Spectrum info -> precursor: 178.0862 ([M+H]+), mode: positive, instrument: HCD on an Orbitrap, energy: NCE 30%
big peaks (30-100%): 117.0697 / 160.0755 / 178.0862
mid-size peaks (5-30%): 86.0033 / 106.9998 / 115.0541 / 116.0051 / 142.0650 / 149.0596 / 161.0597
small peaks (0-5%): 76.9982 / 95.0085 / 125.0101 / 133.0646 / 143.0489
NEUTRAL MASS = 177.0790
PRECURSOR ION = C10H12NO2+
FRAGMENTS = 161.0597 C10H9O2+; 160.0755 C10H10NO+; 149.0596 C9H9O2+; 143.0489 C10H7O+; 142.0650 C10H8N+; 117.0697 C9H9+; 115.0541 C9H7+
NEUTRAL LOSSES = H3N (ammonia) to 161.0597, H2O (water) to 160.0755, H4O2 (two waters) to 142.0650
FORMULA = C10H11NO2
RDBE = 6
GROUPS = carboxylic acid; secondary amine; benzene ring
SMILES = O=C(O)c1cccc2c1CCNC2
